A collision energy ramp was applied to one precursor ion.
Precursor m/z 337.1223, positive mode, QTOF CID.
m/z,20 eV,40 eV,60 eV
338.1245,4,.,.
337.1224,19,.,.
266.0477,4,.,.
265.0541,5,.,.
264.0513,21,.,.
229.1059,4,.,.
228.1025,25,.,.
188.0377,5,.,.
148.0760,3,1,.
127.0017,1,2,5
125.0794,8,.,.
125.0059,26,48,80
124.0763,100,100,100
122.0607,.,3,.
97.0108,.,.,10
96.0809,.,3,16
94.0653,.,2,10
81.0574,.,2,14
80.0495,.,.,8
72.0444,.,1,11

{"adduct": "[M+H]+", "formula": "C16H20N2O4S", "smiles": "CN(C)S(=O)(=O)c1ccc(CN2CCOc3ccccc3C2)o1"}
